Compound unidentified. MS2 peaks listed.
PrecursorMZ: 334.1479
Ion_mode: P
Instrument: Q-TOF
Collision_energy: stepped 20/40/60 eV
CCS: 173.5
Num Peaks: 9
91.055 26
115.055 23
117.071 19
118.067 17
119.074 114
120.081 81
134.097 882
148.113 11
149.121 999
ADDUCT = [M+H]+
FORMULA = C18H23NO3S
SMILES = c1(CC)cccc(CC)c1NS(=O)(=O)c1cc(C)ccc1OC
NAME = N-(2,6-diethylphenyl)-2-methoxy-5-methylbenzene-1-sulfonamide
